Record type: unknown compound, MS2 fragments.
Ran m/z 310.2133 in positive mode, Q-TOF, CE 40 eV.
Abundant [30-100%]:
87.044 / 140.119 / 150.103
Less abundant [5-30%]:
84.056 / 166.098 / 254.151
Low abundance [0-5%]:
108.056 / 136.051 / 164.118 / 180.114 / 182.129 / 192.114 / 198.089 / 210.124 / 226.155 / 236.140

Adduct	[M+H]+
Formula	C16H27N3O3
Smiles	CC(C)(C)c1cc(NC(=O)C2COCCO2)n(C(C)(C)C)n1
